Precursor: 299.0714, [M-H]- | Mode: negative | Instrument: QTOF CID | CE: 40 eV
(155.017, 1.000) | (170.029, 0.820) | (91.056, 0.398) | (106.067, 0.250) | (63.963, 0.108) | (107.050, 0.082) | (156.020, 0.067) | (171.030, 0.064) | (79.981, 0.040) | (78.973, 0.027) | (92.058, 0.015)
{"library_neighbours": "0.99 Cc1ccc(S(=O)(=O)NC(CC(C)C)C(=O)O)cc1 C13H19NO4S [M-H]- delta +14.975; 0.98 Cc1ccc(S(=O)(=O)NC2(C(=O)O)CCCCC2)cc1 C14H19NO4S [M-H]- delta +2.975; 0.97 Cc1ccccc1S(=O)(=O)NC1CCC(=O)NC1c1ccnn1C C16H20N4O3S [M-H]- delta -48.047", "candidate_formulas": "C12H16N2O5S (+2.3 ppm), C8H15F2N4O4P (-4.1 ppm), C12H13FN2O6 (+9.7 ppm); 57 CHNOPSFCl formulas within 10 ppm", "formula": "C12H16N2O5S", "groups": "carboxylic acid, amide, sulfonamide, benzene ring", "smiles": "Cc1ccc(S(=O)(=O)NC(CCC(N)=O)C(=O)O)cc1"}
